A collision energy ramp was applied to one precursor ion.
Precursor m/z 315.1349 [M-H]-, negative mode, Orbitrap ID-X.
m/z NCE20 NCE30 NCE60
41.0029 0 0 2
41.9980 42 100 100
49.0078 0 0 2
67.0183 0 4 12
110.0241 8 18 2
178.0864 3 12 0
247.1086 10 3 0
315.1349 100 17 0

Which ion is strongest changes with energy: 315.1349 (C17H19N2O4-) at the low end, 41.9980 (CNO-) at the high end.
Fragments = 178.0864 C10H12NO2-; 110.0241 C5H4NO2-; 67.0183 C4H3O-; 41.9980 CNO-
Formula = C17H20N2O4
Name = N-{2-[(3-propoxybenzoyl)amino]ethyl}-2-furamide
Smiles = c1coc(C(=O)NCCNC(=O)c2cccc(OCCC)c2)c1
